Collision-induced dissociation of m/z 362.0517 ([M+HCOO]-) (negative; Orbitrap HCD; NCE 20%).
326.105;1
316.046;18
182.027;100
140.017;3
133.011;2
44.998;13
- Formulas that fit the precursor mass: C11H15F4NOS2 (+1.2 ppm), C11H8ClN9O (-1.7 ppm), C12H11F3N3O2P (-1.9 ppm), C16H15NO2S2 (-2.9 ppm), C12H12FNO8 (-3.8 ppm); 36 CHNOPSFCl formulas within 5 ppm
- Elemental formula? C16H15NO2S2
- Assign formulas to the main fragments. 316.046 C16H14NO2S2-; 182.027 C8H8NO2S-; 140.017 C6H6NOS-
- What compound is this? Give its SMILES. CC(O)(CNC(=O)c1ccsc1)c1cc2ccccc2s1
